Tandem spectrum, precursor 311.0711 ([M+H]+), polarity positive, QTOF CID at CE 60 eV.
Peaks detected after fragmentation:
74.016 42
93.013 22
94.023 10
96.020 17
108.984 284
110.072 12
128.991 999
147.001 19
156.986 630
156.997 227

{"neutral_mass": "310.0633", "precursor_ion": "C13H13ClFN4O2+", "fragments": "156.986 C7H3ClFO+, 128.991 C6H3ClF+, 108.984 C6H2Cl+", "formula": "C13H12ClFN4O2", "rdbe": "9", "groups": "amide; benzene ring; aryl fluoride; aryl chloride", "smiles": "O=C(NC1CCOC1c1ncn[nH]1)c1cccc(Cl)c1F", "name": "3-chloro-2-fluoro-N-[(2R,3S)-2-(1H-1,2,4-triazol-5-yl)oxolan-3-yl]benzamide"}
